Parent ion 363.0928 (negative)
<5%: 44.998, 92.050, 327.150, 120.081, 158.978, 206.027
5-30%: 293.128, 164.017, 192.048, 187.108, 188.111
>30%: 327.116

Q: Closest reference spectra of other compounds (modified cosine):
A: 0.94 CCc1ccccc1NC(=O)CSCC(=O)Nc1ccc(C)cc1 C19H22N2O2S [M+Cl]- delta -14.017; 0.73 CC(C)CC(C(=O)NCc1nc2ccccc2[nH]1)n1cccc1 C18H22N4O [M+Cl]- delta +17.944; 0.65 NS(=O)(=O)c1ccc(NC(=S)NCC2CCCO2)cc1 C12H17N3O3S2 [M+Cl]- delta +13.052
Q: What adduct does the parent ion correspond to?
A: [M+Cl]-
Q: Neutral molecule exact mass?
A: 328.1245
Q: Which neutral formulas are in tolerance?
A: C13H20F4N2OS (+0.5 ppm), C18H20N2O2S (-3.5 ppm), C16H19F3N2S (+3.9 ppm), C10H22ClFN6OS (-4.4 ppm); 29 CHNOPSFCl formulas within 5 ppm
Q: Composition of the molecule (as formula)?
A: C18H20N2O2S
Q: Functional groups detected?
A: amide; thioether; benzene ring
Q: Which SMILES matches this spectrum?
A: Cc1ccc(NC(=O)CSCC(=O)Nc2ccccc2)c(C)c1
Q: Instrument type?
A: Orbitrap ID-X
Q: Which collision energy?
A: NCE 20%
